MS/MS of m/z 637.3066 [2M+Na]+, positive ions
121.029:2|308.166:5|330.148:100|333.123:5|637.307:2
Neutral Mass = 307.1584
Formula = C17H22FNO3
Rdbe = 7
Name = [(2S,4S)-4-fluoro-1-{3-[(3-methylbut-2-en-1-yl)oxy]benzoyl}pyrrolidin-2-yl]methanol
Smiles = CC(C)=CCOc1cccc(C(=O)N2CC(F)CC2CO)c1
Instrument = Bruker timsTOF Pro 2
Collision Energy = 20/40/60 eV combined
Ccs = 246.9
